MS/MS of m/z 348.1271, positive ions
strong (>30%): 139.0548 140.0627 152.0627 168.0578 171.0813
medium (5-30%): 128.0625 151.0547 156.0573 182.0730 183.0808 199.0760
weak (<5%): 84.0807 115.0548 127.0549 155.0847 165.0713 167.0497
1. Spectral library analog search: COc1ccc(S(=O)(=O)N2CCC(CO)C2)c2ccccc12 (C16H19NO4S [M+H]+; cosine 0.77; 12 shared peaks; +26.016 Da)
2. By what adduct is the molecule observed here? [M+H]+
3. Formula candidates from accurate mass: C9H23FN5O4PS (+1.7 ppm), C18H21NO4S (+2.0 ppm), C13H21F4NO3S (+5.8 ppm), C19H22FNS2 (+5.9 ppm), C15H17N5O5 (-9.1 ppm); 72 CHNOPSFCl formulas within 10 ppm
4. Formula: C18H21NO4S
5. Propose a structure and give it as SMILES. COc1ccc(-c2ccc(S(=O)(=O)NCC3CCCO3)cc2)cc1
6. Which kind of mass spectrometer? Bruker timsTOF Pro 2
7. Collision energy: 60 eV
8. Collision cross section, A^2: 185.9
